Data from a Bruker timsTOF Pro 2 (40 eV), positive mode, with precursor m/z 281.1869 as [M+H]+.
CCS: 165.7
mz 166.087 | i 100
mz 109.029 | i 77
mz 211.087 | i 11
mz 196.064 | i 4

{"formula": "C15H24N2O3", "smiles": "C1(C)CN(CCN(C)C(=O)c2ccoc2C)CC(C)O1"}
